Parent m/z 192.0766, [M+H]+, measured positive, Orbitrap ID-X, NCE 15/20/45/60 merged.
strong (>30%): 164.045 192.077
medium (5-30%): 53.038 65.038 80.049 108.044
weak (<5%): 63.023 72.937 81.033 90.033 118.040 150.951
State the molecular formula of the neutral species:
C9H9N3O2
Top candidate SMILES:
CCn1nnc2cc(C(=O)O)ccc21
